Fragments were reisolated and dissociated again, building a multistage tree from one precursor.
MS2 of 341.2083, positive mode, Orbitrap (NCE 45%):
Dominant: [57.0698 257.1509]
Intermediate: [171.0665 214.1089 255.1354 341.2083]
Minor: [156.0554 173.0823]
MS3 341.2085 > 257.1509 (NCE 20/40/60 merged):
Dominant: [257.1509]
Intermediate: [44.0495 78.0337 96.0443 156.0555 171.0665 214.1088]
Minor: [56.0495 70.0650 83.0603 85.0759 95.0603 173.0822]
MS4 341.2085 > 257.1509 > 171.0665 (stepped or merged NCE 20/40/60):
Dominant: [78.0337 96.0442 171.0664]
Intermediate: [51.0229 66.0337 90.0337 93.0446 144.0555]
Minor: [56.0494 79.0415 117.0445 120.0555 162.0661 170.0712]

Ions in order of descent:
C18H25N6O+ -(C5H8O)-> C13H17N6+ -(C4H10N2)-> C9H7N4+
- What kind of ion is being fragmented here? [M+H]+
- Formula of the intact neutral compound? C18H24N6O
- Which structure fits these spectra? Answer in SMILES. CC(C)(C)C(=O)N1CCN(c2ccc(Nc3ccccn3)nn2)CC1
